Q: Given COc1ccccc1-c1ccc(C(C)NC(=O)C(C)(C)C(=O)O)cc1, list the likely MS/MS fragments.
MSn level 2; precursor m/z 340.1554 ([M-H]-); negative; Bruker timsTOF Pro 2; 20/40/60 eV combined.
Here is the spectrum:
No.;m/z;Height
1;168.058;4
2;183.081;2
3;194.061;10
4;195.082;3
5;210.093;27
6;266.119;11
7;281.144;5
8;296.166;100
Ion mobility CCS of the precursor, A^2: 194.4
